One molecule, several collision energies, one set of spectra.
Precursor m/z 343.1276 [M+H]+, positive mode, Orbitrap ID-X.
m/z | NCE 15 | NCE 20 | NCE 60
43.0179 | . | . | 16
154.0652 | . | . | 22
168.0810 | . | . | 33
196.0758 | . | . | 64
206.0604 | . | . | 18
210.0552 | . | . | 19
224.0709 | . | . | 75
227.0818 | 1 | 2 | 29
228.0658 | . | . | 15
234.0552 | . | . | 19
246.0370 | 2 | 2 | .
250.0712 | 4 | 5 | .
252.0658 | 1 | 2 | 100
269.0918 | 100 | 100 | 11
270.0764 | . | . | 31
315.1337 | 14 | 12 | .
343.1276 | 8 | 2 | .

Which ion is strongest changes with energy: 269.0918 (C15H13N2O3+) at the low end, 252.0658 (C15H10NO3+) at the high end.
fragments: 315.1337 C17H19N2O4+, 270.0764 C15H12NO4+, 269.0918 C15H13N2O3+, 252.0658 C15H10NO3+, 234.0552 C15H8NO2+, 228.0658 C13H10NO3+, 227.0818 C13H11N2O2+, 224.0709 C14H10NO2+
formula: C18H18N2O5
smiles: CCOC(=O)C1=C(N)OC(C)=C(C(C)=O)C12C(=O)Nc1ccccc12
